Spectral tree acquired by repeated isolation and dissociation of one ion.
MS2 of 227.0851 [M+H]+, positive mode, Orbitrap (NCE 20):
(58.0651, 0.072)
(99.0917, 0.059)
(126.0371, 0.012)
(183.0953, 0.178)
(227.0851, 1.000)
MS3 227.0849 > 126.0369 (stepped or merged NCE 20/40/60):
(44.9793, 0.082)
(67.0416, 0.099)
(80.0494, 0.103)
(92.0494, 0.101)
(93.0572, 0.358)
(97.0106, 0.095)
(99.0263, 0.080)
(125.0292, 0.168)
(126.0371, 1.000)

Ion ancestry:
C10H15N2O2S+ -(C4H7NO2)-> C6H8NS+
Q: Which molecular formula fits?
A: C10H14N2O2S
Q: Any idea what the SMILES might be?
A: CN1CCN(c2ccc(C(=O)O)s2)CC1
